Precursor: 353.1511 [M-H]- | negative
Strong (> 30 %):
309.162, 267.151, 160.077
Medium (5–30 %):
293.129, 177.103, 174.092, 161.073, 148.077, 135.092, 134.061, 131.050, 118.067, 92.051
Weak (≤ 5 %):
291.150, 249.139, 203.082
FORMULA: C20H22N2O4
FRAGMENTS: 309.162 C19H21N2O2-, 267.151 C17H19N2O-, 160.077 C10H10NO-
NEUTRAL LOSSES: CO2 (carbon dioxide) to 309.162
GROUPS: carboxylic acid; amide; benzene ring
SMILES: CC(=O)Nc1cccc(C(C)NC(=O)CCc2ccc(C(=O)O)cc2)c1
NAME: 4-(2-{[1-(3-acetamidophenyl)ethyl]carbamoyl}ethyl)benzoic acid
INSTRUMENT: Bruker timsTOF Pro 2
COLLISION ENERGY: 40 eV
CCS: 182.5
